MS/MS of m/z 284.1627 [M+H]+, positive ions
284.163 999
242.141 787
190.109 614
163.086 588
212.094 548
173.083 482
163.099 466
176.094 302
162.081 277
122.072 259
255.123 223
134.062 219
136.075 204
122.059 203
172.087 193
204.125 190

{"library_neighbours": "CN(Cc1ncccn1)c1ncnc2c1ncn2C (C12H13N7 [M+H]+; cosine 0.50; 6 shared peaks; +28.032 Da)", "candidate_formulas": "C16H20F3N (+2.3 ppm), C14H17N7 (+3.1 ppm), C8H19F2N7O2 (-5.0 ppm), C13H21N3O4 (+7.8 ppm); 20 CHNOPSFCl formulas within 10 ppm", "formula": "C14H17N7", "name": "N-methyl-5-propyl-N-[(pyrimidin-2-yl)methyl]-[1,2,4]triazolo[1,5-a]pyrimidin-7-amine", "smiles": "CCCc1cc(N(C)Cc2ncccn2)n2ncnc2n1", "instrument": "Bruker timsTOF Pro 2", "collision_energy": "40 eV", "ccs": "165.3"}
